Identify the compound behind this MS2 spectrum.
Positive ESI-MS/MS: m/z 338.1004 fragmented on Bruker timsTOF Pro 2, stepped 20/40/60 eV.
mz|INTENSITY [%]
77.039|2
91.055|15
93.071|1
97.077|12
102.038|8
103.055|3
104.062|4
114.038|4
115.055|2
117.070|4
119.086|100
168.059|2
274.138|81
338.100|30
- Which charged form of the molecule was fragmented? [M+H]+
- Neutral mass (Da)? 337.0919
- Any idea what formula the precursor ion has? C15H20N3O2S2+
- Top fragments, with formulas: 119.086 C9H11+, 117.070 C9H9+, 104.062 C8H8+, 103.055 C8H7+, 91.055 C7H7+
- Give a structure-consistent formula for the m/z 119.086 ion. C9H11+
- Precursor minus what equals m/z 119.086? C6H9N3O2S2
- Are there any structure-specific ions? 91.055 = benzyl/tropylium; 77.039 = phenyl
- Based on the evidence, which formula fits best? C15H19N3O2S2
- Unsaturation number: 8
- List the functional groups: aniline nitrogen; benzene ring; pyrrolidine
- Structure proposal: Cc1cc(C)cc(CS(=O)(=O)c2nnc(N3CCCC3)s2)c1
